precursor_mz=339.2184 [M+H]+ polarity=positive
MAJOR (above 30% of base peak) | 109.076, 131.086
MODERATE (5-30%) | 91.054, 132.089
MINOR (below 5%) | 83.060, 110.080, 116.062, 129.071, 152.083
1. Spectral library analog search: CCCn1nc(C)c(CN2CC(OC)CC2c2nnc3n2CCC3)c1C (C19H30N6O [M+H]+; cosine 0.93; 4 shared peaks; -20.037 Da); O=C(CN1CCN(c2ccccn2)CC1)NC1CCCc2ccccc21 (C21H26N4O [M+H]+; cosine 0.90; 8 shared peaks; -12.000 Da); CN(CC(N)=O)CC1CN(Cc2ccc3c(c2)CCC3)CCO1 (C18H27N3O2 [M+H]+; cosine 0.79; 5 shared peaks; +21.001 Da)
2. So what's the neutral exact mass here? 338.2107
3. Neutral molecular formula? C20H26N4O
4. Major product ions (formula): 131.086 C10H11+, 109.076 C6H9N2+, 91.054 C7H7+
5. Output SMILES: CC(NC(=O)N(C1CC1)C1CCCc2ccccc21)c1cnn(C)c1
6. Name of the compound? 1-cyclopropyl-3-[1-(1-methyl-1H-pyrazol-4-yl)ethyl]-1-(1,2,3,4-tetrahydronaphthalen-1-yl)urea
7. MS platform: Bruker timsTOF Pro 2
8. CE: 40 eV
9. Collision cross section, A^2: 181.2
